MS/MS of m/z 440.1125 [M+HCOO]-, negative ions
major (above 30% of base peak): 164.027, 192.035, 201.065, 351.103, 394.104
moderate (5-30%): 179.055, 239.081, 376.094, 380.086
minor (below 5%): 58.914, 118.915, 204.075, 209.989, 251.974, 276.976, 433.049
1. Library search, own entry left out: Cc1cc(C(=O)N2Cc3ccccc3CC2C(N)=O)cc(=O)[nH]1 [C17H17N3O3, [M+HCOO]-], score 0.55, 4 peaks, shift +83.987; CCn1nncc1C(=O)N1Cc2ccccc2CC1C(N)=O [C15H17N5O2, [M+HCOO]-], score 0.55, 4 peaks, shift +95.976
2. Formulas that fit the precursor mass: C20H18ClN5O2 (-1.5 ppm), C23H19F2NOS (-3.1 ppm), C11H19F2N9OS2 (+5.3 ppm); 155 CHNOPSFCl formulas within 10 ppm
3. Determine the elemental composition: C20H18ClN5O2
4. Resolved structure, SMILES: Cc1c(C(=O)N2Cc3ccccc3CC2C(N)=O)nnn1-c1cccc(Cl)c1
5. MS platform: Bruker timsTOF Pro 2
6. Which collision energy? stepped 20/40/60 eV
7. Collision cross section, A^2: 203.1
